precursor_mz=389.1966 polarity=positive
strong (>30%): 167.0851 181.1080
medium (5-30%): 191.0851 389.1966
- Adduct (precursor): [M+H]+
- Possible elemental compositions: C20H28ClF3N2 (0.0 ppm), C17H31F3O4S (-0.5 ppm), C23H24N4O2 (-1.6 ppm), C14H32N2O8S (+3.6 ppm), C16H30F2O8 (-4.0 ppm); 45 CHNOPSFCl formulas within 5 ppm
- Molecular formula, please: C23H24N4O2
- Assign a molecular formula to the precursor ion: C23H25N4O2+
- Major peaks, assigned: 191.0851 C15H11+, 181.1080 C8H13N4O+, 167.0851 C13H11+
- What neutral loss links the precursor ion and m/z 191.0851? C8H14N4O2
- What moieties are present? amide; benzene ring; morpholine; pyrimidine
- Structure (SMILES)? O=C(CC(c1ccccc1)c1ccccc1)Nc1cc(N2CCOCC2)ncn1
- Instrument: Orbitrap ID-X
- Collision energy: NCE 45
